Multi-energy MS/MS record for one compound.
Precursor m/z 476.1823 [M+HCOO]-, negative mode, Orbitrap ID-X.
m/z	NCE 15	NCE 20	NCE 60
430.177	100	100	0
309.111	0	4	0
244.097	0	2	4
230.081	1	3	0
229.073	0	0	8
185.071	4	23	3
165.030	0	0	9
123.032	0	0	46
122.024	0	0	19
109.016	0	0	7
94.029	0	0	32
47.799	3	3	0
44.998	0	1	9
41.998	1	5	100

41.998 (CNO-) becomes the base peak at high energy, while 430.177 (C25H24N3O4-) holds that role at low energy.
Major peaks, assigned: 430.177 C25H24N3O4-; 185.071 C11H9N2O-; 123.032 C6H5NO2-; 122.024 C6H4NO2-; 94.029 C5H4NO-; 41.998 CNO-. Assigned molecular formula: C25H25N3O4. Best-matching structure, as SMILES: COc1cccc(COc2cn(C)c(C(=O)NCCc3c[nH]c4ccccc34)cc2=O)c1.
